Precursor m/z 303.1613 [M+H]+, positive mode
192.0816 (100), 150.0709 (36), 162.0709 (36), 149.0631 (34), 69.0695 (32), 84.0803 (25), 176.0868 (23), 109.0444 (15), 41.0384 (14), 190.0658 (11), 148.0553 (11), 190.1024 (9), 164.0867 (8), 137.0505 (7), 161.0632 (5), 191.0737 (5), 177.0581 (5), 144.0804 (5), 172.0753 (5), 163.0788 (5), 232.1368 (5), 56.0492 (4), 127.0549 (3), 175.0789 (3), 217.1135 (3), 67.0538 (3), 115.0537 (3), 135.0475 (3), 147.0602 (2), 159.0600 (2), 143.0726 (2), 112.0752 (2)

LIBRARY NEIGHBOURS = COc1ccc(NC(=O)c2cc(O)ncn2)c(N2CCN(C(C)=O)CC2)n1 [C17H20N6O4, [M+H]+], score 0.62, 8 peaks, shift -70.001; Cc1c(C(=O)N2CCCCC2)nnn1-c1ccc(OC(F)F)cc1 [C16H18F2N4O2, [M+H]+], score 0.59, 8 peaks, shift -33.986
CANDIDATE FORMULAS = C12H24F2O6 (-0.2 ppm), C16H19FN4O (-0.9 ppm), C18H23ClN2 (-3.2 ppm), C11H19F5N4 (+3.4 ppm), C15H23FO5 (+3.5 ppm); 13 CHNOPSFCl formulas within 5 ppm
FORMULA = C16H19FN4O
FRAGMENTS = 109.0444 C7H6F+, 84.0803 C5H10N+, 69.0695 C5H9+
DIAGNOSTIC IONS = 109.0444 = fluorobenzyl; 84.0803 = tetrahydropyridinium (piperidine type)
SMILES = Cc1c(F)cccc1-n1nnc(C(=O)N2CCCCC2)c1C
INSTRUMENT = Orbitrap ID-X
COLLISION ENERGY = NCE 60%
